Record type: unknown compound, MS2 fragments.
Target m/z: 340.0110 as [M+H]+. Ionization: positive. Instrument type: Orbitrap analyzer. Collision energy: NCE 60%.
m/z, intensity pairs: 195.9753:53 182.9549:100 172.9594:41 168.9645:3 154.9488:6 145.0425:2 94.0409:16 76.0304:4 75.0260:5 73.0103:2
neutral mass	339.0041
precursor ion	C13H15BrN3OS+
fragments	195.9753 C8H7BrN+, 154.9488 C6H4Br+, 76.0304 C6H4+, 75.0260 C3H7S+
formula	C13H14BrN3OS
rdbe	8
groups	thioether; benzene ring; aryl bromide
smiles	CCC1SC(NN=C(C)c2ccc(Br)cc2)=NC1=O
